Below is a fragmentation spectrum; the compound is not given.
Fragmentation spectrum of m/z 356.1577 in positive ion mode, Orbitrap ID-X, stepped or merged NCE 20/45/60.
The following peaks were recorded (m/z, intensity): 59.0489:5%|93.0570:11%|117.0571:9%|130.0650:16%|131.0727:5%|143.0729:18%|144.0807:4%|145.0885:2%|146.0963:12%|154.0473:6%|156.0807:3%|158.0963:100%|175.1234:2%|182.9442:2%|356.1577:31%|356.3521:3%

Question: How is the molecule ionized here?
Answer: [M+H-H2O]+
Question: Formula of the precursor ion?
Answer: C17H21F3N3O2+
Question: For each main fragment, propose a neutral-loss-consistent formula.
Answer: 158.0963 C11H12N+; 154.0473 C5H7F3NO+; 146.0963 C10H12N+; 143.0729 C10H9N+; 130.0650 C9H8N+; 117.0571 C8H7N+; 93.0570 C6H7N+; 59.0489 C3H7O+
Question: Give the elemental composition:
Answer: C17H22F3N3O3
Question: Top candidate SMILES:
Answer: CC(C)(NC(=O)C(F)(F)F)C(=O)N1CCC(O)(Cc2ccccn2)CC1
